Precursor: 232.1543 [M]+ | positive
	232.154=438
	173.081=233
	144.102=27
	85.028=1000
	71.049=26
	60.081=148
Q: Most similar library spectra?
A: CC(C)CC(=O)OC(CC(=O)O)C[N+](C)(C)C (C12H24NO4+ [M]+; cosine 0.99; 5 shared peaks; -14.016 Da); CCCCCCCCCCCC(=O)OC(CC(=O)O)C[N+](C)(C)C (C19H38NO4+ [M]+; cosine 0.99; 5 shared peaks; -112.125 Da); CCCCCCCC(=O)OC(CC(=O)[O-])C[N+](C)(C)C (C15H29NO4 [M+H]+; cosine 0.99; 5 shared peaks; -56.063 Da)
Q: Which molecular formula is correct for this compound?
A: C11H22NO4+
Q: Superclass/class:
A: Lipids and lipid-like molecules > Fatty Acyls > Fatty acid esters
Q: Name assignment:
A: O-Butanoylcarnitine
Q: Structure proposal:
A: CCCC(=O)OC(CC(=O)O)C[N+](C)(C)C
Q: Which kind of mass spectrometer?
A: Orbitrap ID-X
Q: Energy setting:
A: NCE 20%
